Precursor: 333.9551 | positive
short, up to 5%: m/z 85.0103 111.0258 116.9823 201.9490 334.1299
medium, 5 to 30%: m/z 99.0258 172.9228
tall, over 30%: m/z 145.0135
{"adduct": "[M+H-H2O]+", "formula": "C11H14BrNO3S2", "precursor_ion": "C11H13BrNO2S2+", "groups": "amide, alcohol, thioether, furan, aryl bromide", "smiles": "O=C(NCC1(O)CSCCSC1)c1ccc(Br)o1", "instrument": "Orbitrap ID-X", "collision_energy": "NCE 30%"}
